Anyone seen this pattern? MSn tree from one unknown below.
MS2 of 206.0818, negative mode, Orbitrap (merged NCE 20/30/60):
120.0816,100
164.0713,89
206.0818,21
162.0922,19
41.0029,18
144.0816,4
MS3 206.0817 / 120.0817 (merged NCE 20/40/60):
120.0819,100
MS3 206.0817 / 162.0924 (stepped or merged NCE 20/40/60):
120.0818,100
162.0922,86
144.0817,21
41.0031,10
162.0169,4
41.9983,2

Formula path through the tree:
C11H12NO3-, minus C3H2O3 gives C8H10N-
C11H12NO3-, minus CO2 gives C10H12NO-
Adduct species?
[M-H]-
Formula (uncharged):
C11H13NO3
What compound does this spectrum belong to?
2-acetamido-3,5-dimethylbenzoic acid
Putative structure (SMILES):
CC(=O)Nc1c(C)cc(C)cc1C(=O)O
